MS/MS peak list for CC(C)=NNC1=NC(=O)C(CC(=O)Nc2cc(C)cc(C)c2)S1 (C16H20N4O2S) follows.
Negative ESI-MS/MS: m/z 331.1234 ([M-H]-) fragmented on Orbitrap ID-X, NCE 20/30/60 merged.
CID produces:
S (over 30%):
130.0436 [C4H8N3S-],96.0560 [C4H6N3-]
M (5 to 30%):
57.9751 [CNS-],331.1226 [C16H19N4O2S-],234.0583 [C12H12NO2S-],120.0811 [C8H10N-],96.0084 [C4H2NO2-]
W (up to 5%):
217.0970,41.9980 [CNO-]
